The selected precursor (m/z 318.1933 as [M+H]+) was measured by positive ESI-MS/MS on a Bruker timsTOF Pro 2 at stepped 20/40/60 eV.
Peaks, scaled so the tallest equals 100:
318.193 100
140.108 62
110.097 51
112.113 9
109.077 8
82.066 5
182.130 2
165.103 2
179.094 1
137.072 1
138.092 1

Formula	C16H23N5O2
Fragments	140.108 C8H14NO+, 112.113 C7H14N+, 110.097 C7H12N+, 109.077 C6H9N2+, 82.066 C5H8N+
Rdbe	8
Smiles	Cc1cc(C)n(Cc2nc(C3CN4CCCCC4CO3)no2)n1
